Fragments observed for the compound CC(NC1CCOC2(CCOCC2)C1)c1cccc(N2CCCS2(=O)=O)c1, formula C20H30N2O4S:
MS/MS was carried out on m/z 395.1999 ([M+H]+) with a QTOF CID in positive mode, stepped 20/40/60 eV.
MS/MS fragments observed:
Peak: 117.058, Intensity: 9 C8H7N+; Peak: 132.081, Intensity: 84 C9H10N+; Peak: 143.074, Intensity: 7 C10H9N+; Peak: 158.097, Intensity: 10 C11H12N+; Peak: 172.134, Intensity: 13 C9H18NO2+;
Peak: 224.074, Intensity: 100 C11H14NO2S+; Peak: 297.127, Intensity: 26 C14H21N2O3S+; Peak: 395.200, Intensity: 29 C20H31N2O4S+
